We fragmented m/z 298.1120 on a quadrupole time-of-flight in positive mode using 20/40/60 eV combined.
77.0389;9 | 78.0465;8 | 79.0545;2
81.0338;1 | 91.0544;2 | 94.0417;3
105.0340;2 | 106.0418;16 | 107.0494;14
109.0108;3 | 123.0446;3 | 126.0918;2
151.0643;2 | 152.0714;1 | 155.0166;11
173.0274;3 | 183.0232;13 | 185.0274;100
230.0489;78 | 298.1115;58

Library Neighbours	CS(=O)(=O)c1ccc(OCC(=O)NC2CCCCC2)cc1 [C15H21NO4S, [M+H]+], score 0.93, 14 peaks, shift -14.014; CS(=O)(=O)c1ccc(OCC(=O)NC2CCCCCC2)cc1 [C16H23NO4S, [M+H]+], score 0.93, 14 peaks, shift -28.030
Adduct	[M+H]+
Neutral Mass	297.1035
Formula	C14H19NO4S
Fragments	230.0489 C9H12NO4S+; 185.0274 C8H9O3S+; 155.0166 C7H7O2S+; 109.0108 C6H5S+; 107.0494 C7H7O+; 106.0418 C7H6O+; 78.0465 C6H6+; 77.0389 C6H5+
Diagnostic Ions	77.0389 = phenyl
Smiles	CS(=O)(=O)c1ccc(OCC(=O)NC2CCCC2)cc1
